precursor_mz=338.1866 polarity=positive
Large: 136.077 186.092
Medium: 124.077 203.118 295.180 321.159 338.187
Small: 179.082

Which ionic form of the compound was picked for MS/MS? [M+H]+
Elemental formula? C20H23N3O2
Formula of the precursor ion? C20H24N3O2+
What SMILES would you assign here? CCCn1cc(C(=O)NCc2c(C)cc(C)[nH]c2=O)c2ccccc21
MS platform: Bruker timsTOF Pro 2
Which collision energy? 20 eV
Collision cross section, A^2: 186.8
